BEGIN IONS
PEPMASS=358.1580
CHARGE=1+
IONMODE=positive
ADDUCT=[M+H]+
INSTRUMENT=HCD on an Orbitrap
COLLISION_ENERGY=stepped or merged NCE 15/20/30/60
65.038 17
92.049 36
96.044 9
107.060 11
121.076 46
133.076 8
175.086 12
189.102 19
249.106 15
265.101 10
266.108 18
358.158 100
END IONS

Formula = C19H23N3O2S
Smiles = O=S1(=Nc2ccccc2)CCC2(CC1)CN(c1ccccn1)CCO2
